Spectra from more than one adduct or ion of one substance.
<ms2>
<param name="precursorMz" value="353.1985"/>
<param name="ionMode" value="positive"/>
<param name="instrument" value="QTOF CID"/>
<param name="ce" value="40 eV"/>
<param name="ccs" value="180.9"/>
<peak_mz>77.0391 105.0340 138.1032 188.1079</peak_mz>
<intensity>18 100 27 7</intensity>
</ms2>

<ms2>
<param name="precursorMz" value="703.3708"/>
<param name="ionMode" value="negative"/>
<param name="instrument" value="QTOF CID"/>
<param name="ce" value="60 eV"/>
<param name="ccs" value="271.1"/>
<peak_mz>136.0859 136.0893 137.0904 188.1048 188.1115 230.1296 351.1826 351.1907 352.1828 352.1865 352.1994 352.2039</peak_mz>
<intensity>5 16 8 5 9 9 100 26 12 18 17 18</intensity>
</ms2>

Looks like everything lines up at 352.1912 from 353.1985 as [M+H]+; 352.1890 from 703.3708 as [2M-H]- neutral.
{"formula": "C20H24N4O2", "fragments": "from the [M+H]+ precursor, 188.1079 C12H14NO+, 138.1032 C7H12N3+, 105.0340 C7H5O+, 77.0391 C6H5+", "smiles": "Cn1nc2c(c1NC(=O)C1CCN(C(=O)c3ccccc3)CC1)CCC2", "name": "1-benzoyl-N-{2-methyl-2H,4H,5H,6H-cyclopenta[c]pyrazol-3-yl}piperidine-4-carboxamide"}
